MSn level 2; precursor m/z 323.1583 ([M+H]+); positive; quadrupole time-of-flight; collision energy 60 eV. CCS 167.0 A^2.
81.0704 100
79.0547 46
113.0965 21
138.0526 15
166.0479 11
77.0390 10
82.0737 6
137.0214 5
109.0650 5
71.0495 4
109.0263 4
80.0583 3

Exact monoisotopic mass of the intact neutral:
322.1504
Provide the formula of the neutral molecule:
C14H21F3N2O3
Fragment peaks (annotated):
166.0479 C6H7F3NO+, 138.0526 C5H7F3N+, 137.0214 C5H4F3O+, 113.0965 C7H13O+, 109.0650 C7H9O+, 81.0704 C6H9+, 79.0547 C6H7+, 77.0390 C6H5+
Count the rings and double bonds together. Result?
4
Propose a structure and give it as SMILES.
COC1(C(=O)N2CC(C(N)=O)C(C(F)(F)F)C2)CCCCC1
